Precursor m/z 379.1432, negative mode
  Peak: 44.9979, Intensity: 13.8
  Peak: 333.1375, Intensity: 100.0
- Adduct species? [M+HCOO]-
- Formula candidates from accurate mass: C15H26O6S (0.0 ppm), C18H23ClN2O2 (+0.6 ppm), C11H23ClN8S (-1.5 ppm), C13H26ClF3N2S (-2.2 ppm), C13H24Cl2N6 (+3.1 ppm); 28 CHNOPSFCl formulas within 5 ppm
- Molecular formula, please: C18H23ClN2O2
- What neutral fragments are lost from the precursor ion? CH2O2 (formic acid from the adduct) to 333.1375
- SMILES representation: O=C1CCC(C(=O)NCC2(c3ccc(Cl)cc3)CCCCC2)N1
- Instrument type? Orbitrap ID-X
- Which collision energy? NCE 20%
